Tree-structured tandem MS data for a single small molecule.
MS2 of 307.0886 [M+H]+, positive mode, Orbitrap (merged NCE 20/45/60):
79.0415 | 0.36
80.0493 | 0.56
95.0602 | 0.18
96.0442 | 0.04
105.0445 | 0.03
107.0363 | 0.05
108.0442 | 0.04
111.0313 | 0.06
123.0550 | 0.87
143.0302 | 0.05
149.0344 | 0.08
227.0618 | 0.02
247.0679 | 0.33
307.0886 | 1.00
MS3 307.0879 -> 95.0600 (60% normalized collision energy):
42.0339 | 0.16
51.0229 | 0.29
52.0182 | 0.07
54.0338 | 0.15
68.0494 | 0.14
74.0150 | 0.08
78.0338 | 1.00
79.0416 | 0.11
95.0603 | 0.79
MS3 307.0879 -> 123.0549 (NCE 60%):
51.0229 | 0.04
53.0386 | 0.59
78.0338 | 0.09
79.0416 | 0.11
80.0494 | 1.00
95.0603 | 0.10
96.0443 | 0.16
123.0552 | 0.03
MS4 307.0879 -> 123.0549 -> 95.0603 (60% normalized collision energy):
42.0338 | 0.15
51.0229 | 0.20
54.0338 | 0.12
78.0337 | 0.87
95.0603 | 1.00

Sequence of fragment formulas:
C15H13F2N2O3+ -(C10H6F2O3)-> C5H7N2+
C15H13F2N2O3+ -(C9H6F2O2)-> C6H7N2O+ -(CO)-> C5H7N2+
Question: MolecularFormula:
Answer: C15H12F2N2O3
Question: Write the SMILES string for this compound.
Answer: O=C(O)CC(NC(=O)c1ccncc1)c1ccc(F)cc1F
